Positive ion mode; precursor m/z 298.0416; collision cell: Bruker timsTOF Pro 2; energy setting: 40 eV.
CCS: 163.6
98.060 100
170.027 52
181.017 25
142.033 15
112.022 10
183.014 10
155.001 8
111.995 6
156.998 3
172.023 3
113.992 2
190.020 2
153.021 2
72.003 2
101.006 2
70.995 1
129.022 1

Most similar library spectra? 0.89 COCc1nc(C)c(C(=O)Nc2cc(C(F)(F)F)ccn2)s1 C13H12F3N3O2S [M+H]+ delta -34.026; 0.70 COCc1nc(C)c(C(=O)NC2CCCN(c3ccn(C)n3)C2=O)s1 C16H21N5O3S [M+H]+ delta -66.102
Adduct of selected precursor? [M+H]+
Possible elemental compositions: C12H12ClN3O2S (+1.5 ppm), C8H10F2N3O5P (+5.8 ppm), C10H11ClF3N3S (+9.7 ppm); 61 CHNOPSFCl formulas within 10 ppm
Molecular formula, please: C12H12ClN3O2S
Fragment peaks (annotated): 170.027 C7H8NO2S+; 155.001 C6H4ClN2O+; 142.033 C6H8NOS+; 112.022 C5H6NS+; 111.995 C5H3ClN+
Proposed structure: COCc1nc(C)c(C(=O)Nc2ncccc2Cl)s1
